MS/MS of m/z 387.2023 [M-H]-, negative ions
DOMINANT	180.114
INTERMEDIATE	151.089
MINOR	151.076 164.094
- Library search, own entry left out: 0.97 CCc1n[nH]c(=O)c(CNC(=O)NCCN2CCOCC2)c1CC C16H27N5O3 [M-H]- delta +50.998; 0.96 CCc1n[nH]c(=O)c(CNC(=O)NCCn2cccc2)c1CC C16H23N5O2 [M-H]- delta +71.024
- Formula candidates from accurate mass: C19H31F2N2O2P (+1.2 ppm), C18H27F3N4O2 (+2.5 ppm), C21H26F2N4O (+5.4 ppm), C23H32O3S (+6.1 ppm); 71 CHNOPSFCl formulas within 10 ppm
- Which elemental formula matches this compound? C18H27F3N4O2
- Major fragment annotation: 180.114 C9H14N3O-
- Calc. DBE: 6
- Propose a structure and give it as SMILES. CCc1n[nH]c(=O)c(CNC(=O)NC(C2CCCCC2)C(F)(F)F)c1CC
- MS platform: Bruker timsTOF Pro 2
- CE: 40 eV
- Collision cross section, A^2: 186.2
